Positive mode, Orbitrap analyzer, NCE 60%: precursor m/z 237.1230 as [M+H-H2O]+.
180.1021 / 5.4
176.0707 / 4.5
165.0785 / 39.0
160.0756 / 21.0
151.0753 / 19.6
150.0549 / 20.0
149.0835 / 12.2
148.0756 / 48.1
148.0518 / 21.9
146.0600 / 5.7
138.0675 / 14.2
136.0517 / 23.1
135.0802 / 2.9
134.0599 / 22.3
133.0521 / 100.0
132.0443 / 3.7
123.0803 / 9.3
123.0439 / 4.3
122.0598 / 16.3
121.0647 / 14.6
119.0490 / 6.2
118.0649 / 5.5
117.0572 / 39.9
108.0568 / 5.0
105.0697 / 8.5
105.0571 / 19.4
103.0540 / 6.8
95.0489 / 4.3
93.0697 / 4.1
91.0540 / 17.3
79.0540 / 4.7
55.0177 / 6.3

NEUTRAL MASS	254.1267
CANDIDATE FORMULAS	C12H18N2O4 (-1.5 ppm), C7H19ClN6O2 (+1.9 ppm), C12H24ClFS (-3.3 ppm), C13H19FN2S (+3.9 ppm); 5 CHNOPSFCl formulas within 5 ppm
FORMULA	C12H18N2O4
SMILES	COc1ccc(OC)c(C(O)CNC(=O)CN)c1
NAME	midodrine
